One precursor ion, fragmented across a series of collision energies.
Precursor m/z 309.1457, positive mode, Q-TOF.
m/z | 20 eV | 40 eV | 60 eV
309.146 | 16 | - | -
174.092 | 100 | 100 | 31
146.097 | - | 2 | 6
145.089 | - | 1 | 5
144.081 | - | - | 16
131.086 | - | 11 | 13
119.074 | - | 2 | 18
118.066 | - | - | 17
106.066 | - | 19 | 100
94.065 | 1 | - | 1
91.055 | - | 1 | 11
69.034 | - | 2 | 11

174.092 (C11H12NO+) is most intense at low collision energy but is overtaken by 106.066 (C7H8N+) at high collision energy.
Question: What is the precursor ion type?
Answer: [M+H]+
Question: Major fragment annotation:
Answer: 174.092 C11H12NO+; 144.081 C10H10N+; 131.086 C10H11+; 119.074 C8H9N+; 118.066 C8H8N+; 106.066 C7H8N+; 91.055 C7H7+; 69.034 C4H5O+
Question: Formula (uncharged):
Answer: C16H16N6O
Question: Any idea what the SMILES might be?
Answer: O=C1CCCN1c1ccc(CNc2ncnc3[nH]ncc23)cc1
Question: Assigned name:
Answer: 1-{4-[({1H-pyrazolo[3,4-d]pyrimidin-4-yl}amino)methyl]phenyl}pyrrolidin-2-one
